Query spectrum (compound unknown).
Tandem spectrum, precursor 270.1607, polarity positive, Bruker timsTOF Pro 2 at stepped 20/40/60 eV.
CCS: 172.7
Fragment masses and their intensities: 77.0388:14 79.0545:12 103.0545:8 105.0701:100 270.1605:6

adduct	[M+H]+
formula	C16H19N3O
smiles	CC(C)Cc1nc(C#N)c(NCc2ccc(C)cc2)o1
